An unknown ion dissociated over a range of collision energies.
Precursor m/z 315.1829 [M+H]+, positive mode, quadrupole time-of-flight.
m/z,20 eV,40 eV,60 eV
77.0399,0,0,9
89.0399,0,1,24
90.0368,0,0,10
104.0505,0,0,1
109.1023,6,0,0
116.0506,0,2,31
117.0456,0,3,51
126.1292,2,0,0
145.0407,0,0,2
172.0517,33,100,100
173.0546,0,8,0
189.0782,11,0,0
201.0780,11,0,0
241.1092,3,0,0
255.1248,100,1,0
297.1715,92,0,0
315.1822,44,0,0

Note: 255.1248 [C14H15N4O+] is the top peak at low CE, replaced by 172.0517 [C9H6N3O+] once the energy is high.
Fragments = 297.1715 C17H21N4O+, 255.1248 C14H15N4O+, 201.0780 C10H9N4O+, 189.0782 C9H9N4O+, 172.0517 C9H6N3O+
Formula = C17H22N4O2
Smiles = C1CCCN(C(=O)c2cnn(-c3ccccc3)n2)C1CC(C)O
Name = 1-[1-(2-phenyl-2H-1,2,3-triazole-4-carbonyl)piperidin-2-yl]propan-2-ol
